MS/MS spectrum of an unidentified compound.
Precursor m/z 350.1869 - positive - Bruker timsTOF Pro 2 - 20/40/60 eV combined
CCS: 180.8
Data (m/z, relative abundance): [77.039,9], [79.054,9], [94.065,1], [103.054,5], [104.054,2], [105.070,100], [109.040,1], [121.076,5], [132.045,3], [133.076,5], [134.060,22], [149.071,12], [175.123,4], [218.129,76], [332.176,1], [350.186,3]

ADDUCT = [M+H]+
FORMULA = C21H23N3O2
GROUPS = amide, benzene ring
SMILES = Cc1ccccc1CC(=O)Nc1c(C)cccc1-c1nc(C(C)C)no1
